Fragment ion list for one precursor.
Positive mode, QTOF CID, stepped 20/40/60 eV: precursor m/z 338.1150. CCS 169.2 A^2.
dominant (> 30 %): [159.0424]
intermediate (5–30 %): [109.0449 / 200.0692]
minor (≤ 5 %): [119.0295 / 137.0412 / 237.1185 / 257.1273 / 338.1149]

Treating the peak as [M+NH4]+ leaves a neutral of 338.1150 - 18.0338 = 320.0812 Da.
Elemental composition C13H15F3N2O2S (+1.7 ppm, RDBE 6), picked from 80 formulas within 10 ppm.
Breaking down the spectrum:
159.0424 C8H6F3+, loss of C5H13N3O2S
109.0449 C7H6F+, loss of C6H13F2N3O2S
These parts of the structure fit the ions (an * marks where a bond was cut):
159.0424 *Cc1ccccc1C(F)(F)F
Everything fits N-(2-cyanoethyl)-N-ethyl-1-[2-(trifluoromethyl)phenyl]methanesulfonamide, C13H15F3N2O2S, SMILES CCN(CCC#N)S(=O)(=O)Cc1ccccc1C(F)(F)F.
